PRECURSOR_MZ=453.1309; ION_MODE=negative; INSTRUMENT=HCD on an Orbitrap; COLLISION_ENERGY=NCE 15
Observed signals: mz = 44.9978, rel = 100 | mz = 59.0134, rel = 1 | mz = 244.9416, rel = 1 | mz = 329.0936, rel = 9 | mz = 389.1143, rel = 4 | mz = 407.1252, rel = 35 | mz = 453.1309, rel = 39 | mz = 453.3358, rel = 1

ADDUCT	[M+HCOO]-
NEUTRAL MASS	408.1340
FORMULA	C21H25ClO6
FRAGMENTS	407.1252 C21H24ClO6-, 389.1143 C21H22ClO5-, 329.0936 C19H18ClO3-
SMILES	CCOc1ccc(Cc2cc(C3OC(CO)C(O)C(O)C3O)ccc2Cl)cc1
NAME	Dapagliflozin
